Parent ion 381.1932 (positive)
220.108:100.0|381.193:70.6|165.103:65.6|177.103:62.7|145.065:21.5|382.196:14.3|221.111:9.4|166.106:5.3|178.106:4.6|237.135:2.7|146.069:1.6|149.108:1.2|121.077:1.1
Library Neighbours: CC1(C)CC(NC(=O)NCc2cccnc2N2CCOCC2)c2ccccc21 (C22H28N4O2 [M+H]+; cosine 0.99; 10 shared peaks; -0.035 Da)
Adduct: [M+H]+
Formula: C21H24N4O3
Fragments: 220.108 C11H14N3O2+, 177.103 C10H13N2O+, 165.103 C9H13N2O+
Smiles: CC(NC(=O)NCc1cccnc1N1CCOCC1)c1cc2ccccc2o1
Name: 3-[1-(1-benzofuran-2-yl)ethyl]-1-{[2-(morpholin-4-yl)pyridin-3-yl]methyl}urea
Instrument: Bruker timsTOF Pro 2
Collision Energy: 20 eV
Ccs: 186.4
